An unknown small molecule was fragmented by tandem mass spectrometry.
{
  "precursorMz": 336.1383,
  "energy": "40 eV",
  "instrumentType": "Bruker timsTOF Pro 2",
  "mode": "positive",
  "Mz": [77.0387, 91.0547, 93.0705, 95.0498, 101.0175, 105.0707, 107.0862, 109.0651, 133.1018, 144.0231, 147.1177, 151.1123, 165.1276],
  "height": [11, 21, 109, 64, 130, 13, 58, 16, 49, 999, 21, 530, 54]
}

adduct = [M+H]+
formula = C16H21N3O3S
groups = amide; alcohol; thiazole
smiles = NC(=O)c1cnc(NC(=O)CC23CC4CC(CC(O)(C4)C2)C3)s1
